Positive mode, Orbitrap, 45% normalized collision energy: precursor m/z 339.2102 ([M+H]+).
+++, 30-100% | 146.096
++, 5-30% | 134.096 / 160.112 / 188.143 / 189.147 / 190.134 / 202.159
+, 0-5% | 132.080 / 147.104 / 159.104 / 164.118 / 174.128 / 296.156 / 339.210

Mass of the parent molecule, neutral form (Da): 338.2028. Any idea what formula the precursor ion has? C18H31N2O2S+. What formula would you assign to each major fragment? 202.159 C14H20N+, 188.143 C13H18N+, 160.112 C11H14N+, 146.096 C10H12N+, 134.096 C9H12N+. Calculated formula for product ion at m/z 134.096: C9H12N+. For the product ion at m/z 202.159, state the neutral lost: C4H11NO2S. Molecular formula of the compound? C18H30N2O2S. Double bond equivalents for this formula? 5. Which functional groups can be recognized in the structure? aniline nitrogen; sulfonamide; benzene ring. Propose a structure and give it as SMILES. CCCN1CCCc2cc(CCNS(=O)(=O)CC(C)C)ccc21.
